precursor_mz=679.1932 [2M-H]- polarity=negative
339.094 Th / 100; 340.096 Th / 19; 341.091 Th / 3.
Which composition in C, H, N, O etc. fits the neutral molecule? C14H17FN4O3S. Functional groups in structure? sulfonamide; benzene ring; aryl fluoride. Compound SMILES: Cc1c(F)cccc1S(=O)(=O)NCc1nnc(C2CCOC2)[nH]1. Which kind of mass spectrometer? Bruker timsTOF Pro 2. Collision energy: 20 eV. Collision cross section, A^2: 239.9.
